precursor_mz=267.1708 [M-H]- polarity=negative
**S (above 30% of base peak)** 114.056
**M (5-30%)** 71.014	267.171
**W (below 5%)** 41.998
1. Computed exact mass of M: 268.1787
2. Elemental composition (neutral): C14H24N2O3
3. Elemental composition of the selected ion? C14H23N2O3-
4. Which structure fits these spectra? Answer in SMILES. CC(NC(=O)NC1CC(C(=O)O)C1)C1CCCCC1
5. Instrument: Orbitrap ID-X, MSn scans merged into one pseudo-MS2
6. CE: NCE 20/30/40/60 merged
